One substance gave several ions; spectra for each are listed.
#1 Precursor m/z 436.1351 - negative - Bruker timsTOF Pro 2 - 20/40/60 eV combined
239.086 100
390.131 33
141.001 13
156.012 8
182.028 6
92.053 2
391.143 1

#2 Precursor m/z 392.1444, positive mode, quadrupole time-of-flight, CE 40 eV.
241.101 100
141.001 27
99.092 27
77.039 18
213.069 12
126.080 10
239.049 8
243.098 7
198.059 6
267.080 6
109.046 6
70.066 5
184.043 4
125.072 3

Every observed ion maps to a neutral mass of 391.1369 from 436.1351 as [M+HCOO]-; 391.1371 from 392.1444 as [M+H]+.
1. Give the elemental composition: C19H22FN3O3S
2. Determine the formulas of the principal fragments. from the [M+HCOO]- precursor, 390.131 C19H21FN3O3S-; 239.086 C11H15N2O2S-; 182.028 C8H8NO2S-; 156.012 C6H6NO2S-; 141.001 C6H5O2S-
3. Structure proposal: O=C(NCc1cccc(F)c1)N1CCCN(S(=O)(=O)c2ccccc2)CC1
